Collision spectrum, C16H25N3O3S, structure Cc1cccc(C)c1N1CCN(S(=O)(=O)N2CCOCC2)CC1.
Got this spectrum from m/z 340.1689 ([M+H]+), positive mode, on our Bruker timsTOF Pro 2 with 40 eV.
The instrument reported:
**Intense (above 30% of base peak)** 148.113
**Moderate (5-30%)** 189.139
**Faint (below 5%)** 146.097, 160.113, 187.124
Collision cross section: 175.8
